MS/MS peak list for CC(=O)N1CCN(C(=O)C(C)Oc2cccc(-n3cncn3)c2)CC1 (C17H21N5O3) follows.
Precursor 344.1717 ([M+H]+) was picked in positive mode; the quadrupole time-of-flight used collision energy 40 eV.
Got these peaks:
[68.0499, 0.08]
[69.0576, 0.05]
[85.0762, 0.12]
[86.0601, 0.06]
[87.0920, 0.29]
[91.0550, 0.08]
[98.0610, 0.05]
[112.0762, 0.10]
[113.1081, 0.26]
[119.0500, 0.08]
[127.0876, 0.05]
[129.1029, 0.17]
[141.1034, 0.10]
[155.1185, 0.10]
[160.0873, 0.09]
[162.0667, 0.08]
[173.0590, 0.08]
[188.0827, 1.00]
[302.1597, 0.07]
Collision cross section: 172.0
